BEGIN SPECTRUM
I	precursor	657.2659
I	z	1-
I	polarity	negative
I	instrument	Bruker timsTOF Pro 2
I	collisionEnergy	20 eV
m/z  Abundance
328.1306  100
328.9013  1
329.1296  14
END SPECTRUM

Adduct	[2M-H]-
Formula	C17H19N3O4
Precursor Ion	C34H37N6O8-
Fragments	328.1306 C17H18N3O4-
